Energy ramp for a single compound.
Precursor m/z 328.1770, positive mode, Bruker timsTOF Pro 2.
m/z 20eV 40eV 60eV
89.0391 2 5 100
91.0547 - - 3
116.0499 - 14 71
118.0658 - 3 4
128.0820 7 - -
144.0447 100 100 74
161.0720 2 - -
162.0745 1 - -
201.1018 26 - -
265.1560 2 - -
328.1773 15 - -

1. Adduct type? [M+H]+
2. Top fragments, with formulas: 201.1018 C12H13N2O+, 144.0447 C9H6NO+, 116.0499 C8H6N+
3. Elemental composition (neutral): C17H21N5O2
4. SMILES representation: CN(C)Cc1nc(C(C)(C)NC(=O)c2cc3ccccc3[nH]2)no1
